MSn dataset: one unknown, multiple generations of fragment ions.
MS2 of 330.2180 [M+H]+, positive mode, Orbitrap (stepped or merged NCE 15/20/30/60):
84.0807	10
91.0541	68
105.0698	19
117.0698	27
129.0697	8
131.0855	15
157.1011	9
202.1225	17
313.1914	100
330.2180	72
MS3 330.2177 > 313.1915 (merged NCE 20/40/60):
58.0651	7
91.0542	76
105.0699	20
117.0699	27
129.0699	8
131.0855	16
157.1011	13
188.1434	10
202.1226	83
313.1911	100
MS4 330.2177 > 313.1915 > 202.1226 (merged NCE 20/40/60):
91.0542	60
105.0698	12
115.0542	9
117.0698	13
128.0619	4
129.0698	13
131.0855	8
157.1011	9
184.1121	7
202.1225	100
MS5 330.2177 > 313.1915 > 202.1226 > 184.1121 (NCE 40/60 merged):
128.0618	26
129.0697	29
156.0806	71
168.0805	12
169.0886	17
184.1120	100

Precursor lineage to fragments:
C19H28N3O2+ -(H3N)-> C19H25N2O2+ -(C6H9NO)-> C13H16NO+ -(H2O)-> C13H14N+
formula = C19H27N3O2
smiles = NC(=O)N1CCCC(C(=O)N2CCCC(c3ccccc3)CC2)C1
